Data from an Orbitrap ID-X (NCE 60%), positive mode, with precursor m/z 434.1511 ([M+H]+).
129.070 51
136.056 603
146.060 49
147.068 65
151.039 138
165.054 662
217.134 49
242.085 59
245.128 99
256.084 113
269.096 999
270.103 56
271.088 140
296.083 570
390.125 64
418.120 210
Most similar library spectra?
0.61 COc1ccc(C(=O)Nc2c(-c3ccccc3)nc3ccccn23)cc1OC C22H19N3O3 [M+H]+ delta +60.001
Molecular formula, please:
C24H20FN3O4
Parent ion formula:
C24H21FN3O4+
Peak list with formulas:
418.120 C23H17FN3O4+, 390.125 C22H17FN3O3+, 296.083 C16H11FN3O2+, 270.103 C15H13FN3O+, 165.054 C9H9O3+, 151.039 C8H7O3+
Report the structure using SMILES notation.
COc1ccc(C(=O)Nc2ccc3nc(C)n(-c4ccc(F)cc4)c(=O)c3c2)c(OC)c1
